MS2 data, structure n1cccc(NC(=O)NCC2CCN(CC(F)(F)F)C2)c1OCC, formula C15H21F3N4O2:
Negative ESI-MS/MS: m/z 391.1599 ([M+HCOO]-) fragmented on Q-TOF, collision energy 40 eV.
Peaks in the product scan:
137.072:554[C7H9N2O-] 109.041:999[C5H5N2O-] 108.033:651[C5H4N2O-]
